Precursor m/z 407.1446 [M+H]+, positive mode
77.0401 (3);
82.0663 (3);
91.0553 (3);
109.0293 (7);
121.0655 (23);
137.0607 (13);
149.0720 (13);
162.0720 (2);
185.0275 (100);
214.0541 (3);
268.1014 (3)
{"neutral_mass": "406.1363", "candidate_formulas": "C17H30ClF3OS2 (-1.3 ppm), C20H23FN2O4S (+2.6 ppm), C13H31N2O6PS2 (+3.0 ppm), C16H23FN2O9 (-3.5 ppm); 175 CHNOPSFCl formulas within 10 ppm", "formula": "C20H23FN2O4S", "precursor_ion": "C20H24FN2O4S+", "fragments": "82.0663 C5H8N+", "smiles": "CCOc1ccc(S(=O)(=O)N2CCC(C(=O)Nc3ccc(F)cc3)CC2)cc1", "instrument": "Bruker timsTOF Pro 2", "collision_energy": "40 eV", "ccs": "196.6"}
